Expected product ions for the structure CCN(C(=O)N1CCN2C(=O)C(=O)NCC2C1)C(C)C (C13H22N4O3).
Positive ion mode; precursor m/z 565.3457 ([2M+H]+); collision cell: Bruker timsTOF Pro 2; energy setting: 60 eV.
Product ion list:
mz,intensity
114.092,12
139.049,23
139.053,6
140.083,11
142.098,18
168.077,49
170.093,100
241.131,50
CCS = 235.4
